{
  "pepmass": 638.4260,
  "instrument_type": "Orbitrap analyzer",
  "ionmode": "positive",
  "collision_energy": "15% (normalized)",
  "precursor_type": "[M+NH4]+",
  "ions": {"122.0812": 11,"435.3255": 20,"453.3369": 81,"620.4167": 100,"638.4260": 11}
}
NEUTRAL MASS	620.3924
CANDIDATE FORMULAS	C22H57N10O6PS (+0.1 ppm), C35H56O9 (-0.4 ppm), C25H58Cl2N8O5 (+2.3 ppm), C30H58Cl2N6O3 (-4.1 ppm); 134 CHNOPSFCl formulas within 5 ppm
FORMULA	C35H56O9
CLASS	Steroidal glycosides
GROUPS	alcohol, glycoside, steroid-type tetracycle
SMILES	CC(C)(O)C1OC23OC1CC(C)C2C1(C)CCC24CC25CCC(OC2OCC(O)C(O)C2O)C(C)(C)C5CCC4C1(C)C3O
NAME	Cimigenol 3-O-beta-D-xylopyranoside
MAIN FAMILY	Ranunculaceae
